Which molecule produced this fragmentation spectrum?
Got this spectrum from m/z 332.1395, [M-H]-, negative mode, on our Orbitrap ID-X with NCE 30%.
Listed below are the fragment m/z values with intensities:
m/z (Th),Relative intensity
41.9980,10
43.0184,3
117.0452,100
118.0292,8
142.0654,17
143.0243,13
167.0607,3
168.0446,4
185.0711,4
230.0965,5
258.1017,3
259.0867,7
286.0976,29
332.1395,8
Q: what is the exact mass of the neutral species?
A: 333.1477
Q: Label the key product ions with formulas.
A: 286.0976 C18H12N3O-, 143.0243 C8H3N2O-, 142.0654 C10H8N-, 117.0452 C7H5N2-, 41.9980 CNO-
Q: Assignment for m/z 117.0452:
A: C7H5N2-
Q: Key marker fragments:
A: 41.9980 = cyanate
Q: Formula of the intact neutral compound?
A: C20H19N3O2
Q: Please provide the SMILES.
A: CCOc1ccccc1C=NNC(=O)c1cc2ccccc2nc1C
Q: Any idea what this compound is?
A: N'-(2-ethoxybenzylidene)-2-methyl-3-quinolinecarbohydrazide
